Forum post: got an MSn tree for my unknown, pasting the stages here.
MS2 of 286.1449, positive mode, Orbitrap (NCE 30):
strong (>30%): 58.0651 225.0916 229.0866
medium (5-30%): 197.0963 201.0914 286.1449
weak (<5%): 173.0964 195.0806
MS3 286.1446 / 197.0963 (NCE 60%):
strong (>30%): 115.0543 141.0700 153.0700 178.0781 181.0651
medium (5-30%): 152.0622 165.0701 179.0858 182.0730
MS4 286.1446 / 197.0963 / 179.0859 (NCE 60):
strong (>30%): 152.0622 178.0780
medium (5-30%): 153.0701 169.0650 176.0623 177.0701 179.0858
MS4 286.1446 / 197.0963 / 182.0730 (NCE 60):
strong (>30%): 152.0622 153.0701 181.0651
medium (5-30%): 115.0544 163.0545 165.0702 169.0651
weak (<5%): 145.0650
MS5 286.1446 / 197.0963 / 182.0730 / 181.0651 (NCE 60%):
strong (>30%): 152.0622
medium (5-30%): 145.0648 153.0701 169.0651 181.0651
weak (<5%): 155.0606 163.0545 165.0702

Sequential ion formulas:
C17H20NO3+, minus C3H7NO2 gives C14H13O+, minus H2O gives C14H11+
C17H20NO3+, minus C3H7NO2 gives C14H13O+, minus CH3 gives C13H10O+, minus H gives C13H9O+
Adduct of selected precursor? [M+H]+. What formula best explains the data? C17H19NO3. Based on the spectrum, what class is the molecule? Galanthamine-type amaryllidaceae alkaloids. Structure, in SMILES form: O=C1C=CC23CCN(C)Cc4ccc(OC)c(c42)OC3C1. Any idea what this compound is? Galanthaminone.
